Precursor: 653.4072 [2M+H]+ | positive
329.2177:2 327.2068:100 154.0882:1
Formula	C20H26N2O2
Smiles	O=C(NCC1CC12CCc1ccccc12)N1CCC2(CCOC2)C1
Instrument	Bruker timsTOF Pro 2
Collision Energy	20 eV
Ccs	260.2
